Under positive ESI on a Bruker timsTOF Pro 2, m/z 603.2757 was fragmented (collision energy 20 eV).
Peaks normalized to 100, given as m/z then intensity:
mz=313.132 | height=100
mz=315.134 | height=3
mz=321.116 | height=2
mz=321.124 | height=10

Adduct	[2M+Na]+
Formula	C16H19FN2O2
Precursor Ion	C32H38F2N4NaO4+
Fragments	313.132 C16H19FN2NaO2+
